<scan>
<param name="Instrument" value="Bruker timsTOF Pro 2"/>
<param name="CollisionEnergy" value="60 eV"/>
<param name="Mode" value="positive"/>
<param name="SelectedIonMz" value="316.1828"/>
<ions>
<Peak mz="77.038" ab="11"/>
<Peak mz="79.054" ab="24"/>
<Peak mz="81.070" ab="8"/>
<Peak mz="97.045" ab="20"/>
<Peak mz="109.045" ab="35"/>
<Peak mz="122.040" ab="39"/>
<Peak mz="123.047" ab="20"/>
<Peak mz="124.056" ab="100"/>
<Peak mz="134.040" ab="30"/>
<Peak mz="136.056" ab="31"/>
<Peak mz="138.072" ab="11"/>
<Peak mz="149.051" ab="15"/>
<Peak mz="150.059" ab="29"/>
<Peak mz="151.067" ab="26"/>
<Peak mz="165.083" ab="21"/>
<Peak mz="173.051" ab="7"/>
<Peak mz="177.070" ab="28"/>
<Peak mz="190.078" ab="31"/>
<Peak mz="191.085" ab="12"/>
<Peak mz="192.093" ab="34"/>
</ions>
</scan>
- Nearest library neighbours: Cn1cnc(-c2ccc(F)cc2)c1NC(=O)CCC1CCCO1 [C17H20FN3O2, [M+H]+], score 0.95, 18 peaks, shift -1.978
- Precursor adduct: [M+H]+
- Candidate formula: C18H22FN3O
- RDBE: 9
- Structure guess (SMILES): Cn1cnc(-c2ccc(F)cc2)c1NC(=O)CCC1CCCC1
